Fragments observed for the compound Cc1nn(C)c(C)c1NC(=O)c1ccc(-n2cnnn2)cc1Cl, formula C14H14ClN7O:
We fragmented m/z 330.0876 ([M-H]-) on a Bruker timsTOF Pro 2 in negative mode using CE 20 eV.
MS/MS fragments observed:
LARGE	179.0132 [C7H4ClN4-], 115.0307
MEDIUM	330.0875 [C14H13ClN7O-], 151.0070, 302.0809, 266.1053, 251.0818, 239.0938, 149.9991
SMALL	275.0718
CCS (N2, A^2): 180.7
